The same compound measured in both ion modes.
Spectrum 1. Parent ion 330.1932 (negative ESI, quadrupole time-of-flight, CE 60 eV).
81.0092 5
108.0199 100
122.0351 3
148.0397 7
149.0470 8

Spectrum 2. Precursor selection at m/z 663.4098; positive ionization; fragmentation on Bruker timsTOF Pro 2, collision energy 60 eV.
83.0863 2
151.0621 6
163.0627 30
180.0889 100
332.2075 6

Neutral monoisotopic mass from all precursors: 331.2005 from 330.1932 as [M-H]-, 331.2013 from 663.4098 as [2M+H]+.
1. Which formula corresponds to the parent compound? C17H25N5O2
2. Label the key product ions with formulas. from the [2M+H]+ precursor, 332.2075 C17H26N5O2+; 180.0889 C7H10N5O+; 163.0627 C7H7N4O+; 151.0621 C6H7N4O+
3. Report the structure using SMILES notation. CC(C)C1CCC(C(=O)NCCc2nnc3c(=O)[nH]ccn23)CC1
